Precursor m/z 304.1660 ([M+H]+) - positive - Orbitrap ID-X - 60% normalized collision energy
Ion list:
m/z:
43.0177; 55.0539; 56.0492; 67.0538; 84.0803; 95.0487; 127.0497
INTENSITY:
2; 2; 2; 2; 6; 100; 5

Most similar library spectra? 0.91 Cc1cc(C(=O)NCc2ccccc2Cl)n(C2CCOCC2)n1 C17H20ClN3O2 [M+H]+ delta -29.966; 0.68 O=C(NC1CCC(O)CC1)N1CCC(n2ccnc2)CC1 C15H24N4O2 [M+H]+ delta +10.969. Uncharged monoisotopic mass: 303.1583. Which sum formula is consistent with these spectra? C16H21N3O3. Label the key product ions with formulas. 127.0497 C5H7N2O2+, 95.0487 C6H7O+, 84.0803 C5H10N+. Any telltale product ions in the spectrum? 84.0803 = tetrahydropyridinium (piperidine type). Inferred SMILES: COc1cnc(OC2CCN(Cc3ccc(C)o3)CC2)nc1.
